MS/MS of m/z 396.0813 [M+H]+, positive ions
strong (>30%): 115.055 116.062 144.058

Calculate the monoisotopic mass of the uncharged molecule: 395.0732. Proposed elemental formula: C18H22BrNO4. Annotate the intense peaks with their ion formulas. 144.058 C10H8O+, 116.062 C9H8+, 115.055 C9H7+. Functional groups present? carboxylic acid, amide, benzene ring, aryl bromide. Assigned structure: O=C(O)CCN(C(=O)C1CC1c1cccc(Br)c1)C1CCOCC1. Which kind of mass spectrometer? Bruker timsTOF Pro 2. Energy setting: 60 eV. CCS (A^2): 186.1.
